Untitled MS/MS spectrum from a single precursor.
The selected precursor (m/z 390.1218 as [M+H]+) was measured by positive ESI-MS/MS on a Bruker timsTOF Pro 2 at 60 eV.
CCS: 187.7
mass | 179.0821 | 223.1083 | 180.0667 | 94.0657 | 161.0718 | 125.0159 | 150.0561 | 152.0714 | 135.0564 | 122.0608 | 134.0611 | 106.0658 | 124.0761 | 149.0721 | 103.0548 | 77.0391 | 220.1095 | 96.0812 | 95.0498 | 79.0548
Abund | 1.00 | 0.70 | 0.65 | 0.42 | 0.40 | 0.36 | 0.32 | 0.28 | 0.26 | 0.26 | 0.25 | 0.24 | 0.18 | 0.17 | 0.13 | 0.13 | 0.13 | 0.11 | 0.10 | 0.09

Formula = C19H20ClN3O4
Smiles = O=C1NCCN(C(=O)c2coc(C3CCOCC3)n2)C1c1ccccc1Cl
